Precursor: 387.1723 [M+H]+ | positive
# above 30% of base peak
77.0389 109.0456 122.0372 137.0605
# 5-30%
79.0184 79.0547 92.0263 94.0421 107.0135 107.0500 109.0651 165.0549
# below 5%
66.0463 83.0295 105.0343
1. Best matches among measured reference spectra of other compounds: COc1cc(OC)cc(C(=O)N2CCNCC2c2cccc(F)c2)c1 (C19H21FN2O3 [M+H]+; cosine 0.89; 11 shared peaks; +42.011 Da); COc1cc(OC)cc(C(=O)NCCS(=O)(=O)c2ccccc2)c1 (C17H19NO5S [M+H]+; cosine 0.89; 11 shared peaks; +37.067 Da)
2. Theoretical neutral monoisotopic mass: 386.1642
3. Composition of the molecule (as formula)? C21H23FN2O4
4. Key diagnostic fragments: 109.0456 = fluorobenzyl, 77.0389 = phenyl
5. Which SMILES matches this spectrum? COc1cc(OC)cc(C(=O)N2CCN(C(=O)Cc3cccc(F)c3)CC2)c1
6. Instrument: Bruker timsTOF Pro 2
7. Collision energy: 60 eV
8. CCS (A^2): 192.5
